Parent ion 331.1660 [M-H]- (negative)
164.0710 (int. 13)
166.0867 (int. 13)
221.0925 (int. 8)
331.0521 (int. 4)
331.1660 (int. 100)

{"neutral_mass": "332.1736", "candidate_formulas": "C16H26F2N2OS (-0.3 ppm), C18H24N2O4 (-1.0 ppm), C9H26FN6O4P (-1.3 ppm), C12H25N6O3P (+2.1 ppm), C18H27ClF2O (+4.3 ppm); 20 CHNOPSFCl formulas within 5 ppm", "formula": "C18H24N2O4", "precursor_ion": "C18H23N2O4-", "smiles": "COC(=O)c1ccc(NC(=O)CNC(=O)C2CCCCC2)c(C)c1", "instrument": "Orbitrap ID-X", "collision_energy": "20% (normalized)"}
